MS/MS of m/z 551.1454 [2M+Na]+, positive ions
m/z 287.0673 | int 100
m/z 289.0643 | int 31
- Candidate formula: C12H13ClN4O
- Give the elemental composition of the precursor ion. C24H26Cl2N8NaO2+
- Which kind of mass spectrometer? Bruker timsTOF Pro 2
- Collision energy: stepped 20/40/60 eV
- CCS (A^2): 233.2
